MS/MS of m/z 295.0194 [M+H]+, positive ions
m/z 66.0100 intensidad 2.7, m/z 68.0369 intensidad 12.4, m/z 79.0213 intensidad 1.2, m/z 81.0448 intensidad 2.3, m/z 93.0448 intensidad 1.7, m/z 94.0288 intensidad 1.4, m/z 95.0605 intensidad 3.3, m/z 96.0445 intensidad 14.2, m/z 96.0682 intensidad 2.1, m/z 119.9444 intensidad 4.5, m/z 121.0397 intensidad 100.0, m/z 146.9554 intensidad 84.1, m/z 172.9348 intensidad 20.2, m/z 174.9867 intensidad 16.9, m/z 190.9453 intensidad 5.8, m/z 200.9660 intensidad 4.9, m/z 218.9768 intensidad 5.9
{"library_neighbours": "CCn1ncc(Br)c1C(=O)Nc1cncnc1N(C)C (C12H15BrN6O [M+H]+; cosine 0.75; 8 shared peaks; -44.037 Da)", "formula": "C11H11BrN4O", "fragments": "200.9660 C6H6BrN2O+; 174.9867 C5H8BrN2+; 172.9348 C4H2BrN2O+; 146.9554 C3H4BrN2+; 121.0397 C6H5N2O+; 95.0605 C5H7N2+", "smiles": "CCn1cc(Br)c(C(=O)Nc2cccnc2)n1", "instrument": "Orbitrap ID-X", "collision_energy": "NCE 60"}
